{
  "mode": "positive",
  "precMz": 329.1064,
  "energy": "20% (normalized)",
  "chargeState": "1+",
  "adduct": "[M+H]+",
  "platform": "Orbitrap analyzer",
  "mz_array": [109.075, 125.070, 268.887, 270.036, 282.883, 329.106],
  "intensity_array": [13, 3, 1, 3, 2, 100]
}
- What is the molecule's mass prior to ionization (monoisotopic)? 328.0994
- Molecular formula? C16H16N4O2S
- Rings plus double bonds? 11
- Structure, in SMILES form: CCOc1ccc2nc(NC(=O)c3nc(C)cc(C)n3)sc2c1
